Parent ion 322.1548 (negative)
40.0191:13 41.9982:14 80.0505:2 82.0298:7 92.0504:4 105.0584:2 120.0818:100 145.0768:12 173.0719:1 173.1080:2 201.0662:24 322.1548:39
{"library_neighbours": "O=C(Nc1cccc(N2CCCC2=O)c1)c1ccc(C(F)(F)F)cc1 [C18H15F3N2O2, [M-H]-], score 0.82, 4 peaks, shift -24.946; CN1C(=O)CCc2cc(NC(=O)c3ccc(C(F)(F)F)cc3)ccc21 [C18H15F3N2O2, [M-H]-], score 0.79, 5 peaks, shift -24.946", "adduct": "[M-H]-", "formula": "C19H21N3O2", "name": "1-(3,5-DIMETHYLPHENYL)-3-(2-OXO-1-PHENYLPYRROLIDIN-3-YL)UREA", "smiles": "Cc1cc(C)cc(NC(=O)NC2CCN(c3ccccc3)C2=O)c1", "instrument": "Orbitrap ID-X, MSn scans merged into one pseudo-MS2", "collision_energy": "NCE 20/30/40/60 merged"}
